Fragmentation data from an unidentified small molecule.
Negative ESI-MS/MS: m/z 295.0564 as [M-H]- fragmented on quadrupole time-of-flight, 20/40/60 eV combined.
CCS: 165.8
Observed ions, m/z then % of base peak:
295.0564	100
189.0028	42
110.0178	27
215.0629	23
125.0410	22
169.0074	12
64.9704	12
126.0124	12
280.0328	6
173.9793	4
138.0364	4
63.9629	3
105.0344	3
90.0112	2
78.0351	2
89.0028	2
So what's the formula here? C13H13FN2O3S. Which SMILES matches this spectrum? COc1cc(S(=O)(=O)NCc2ccncc2)ccc1F.
